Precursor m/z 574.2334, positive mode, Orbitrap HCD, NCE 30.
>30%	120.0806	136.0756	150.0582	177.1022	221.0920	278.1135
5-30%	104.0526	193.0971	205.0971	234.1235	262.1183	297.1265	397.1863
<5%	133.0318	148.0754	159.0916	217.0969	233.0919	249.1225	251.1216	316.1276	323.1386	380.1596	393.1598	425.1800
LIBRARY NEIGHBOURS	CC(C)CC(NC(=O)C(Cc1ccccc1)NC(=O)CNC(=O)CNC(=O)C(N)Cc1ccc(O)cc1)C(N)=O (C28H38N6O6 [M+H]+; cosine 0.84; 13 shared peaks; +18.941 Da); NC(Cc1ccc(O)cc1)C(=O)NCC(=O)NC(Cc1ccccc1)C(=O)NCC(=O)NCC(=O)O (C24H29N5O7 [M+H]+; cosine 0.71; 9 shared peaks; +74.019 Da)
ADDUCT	[M+H]+
FORMULA	C27H35N5O7S
FRAGMENTS	297.1265 C14H21N2O3S+; 278.1135 C13H16N3O4+; 221.0920 C11H13N2O3+; 205.0971 C11H13N2O2+; 177.1022 C10H13N2O+; 150.0582 C5H12NO2S+; 136.0756 C8H10NO+; 120.0806 C8H10N+
DIAGNOSTIC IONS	136.0756 = tyrosine immonium, 120.0806 = phenylalanine immonium
RDBE	13
CLASS	Organic acids and derivatives > Carboxylic acids and derivatives > Amino acids, peptides, and analogues
NP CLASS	Amino acids and Peptides; Small peptides
SMILES	CSCCC(NC(=O)C(Cc1ccccc1)NC(=O)CNC(=O)CNC(=O)C(N)Cc1ccc(O)cc1)C(=O)O
NAME	MET-enkephalin
REPORTED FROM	Mytilus edulis
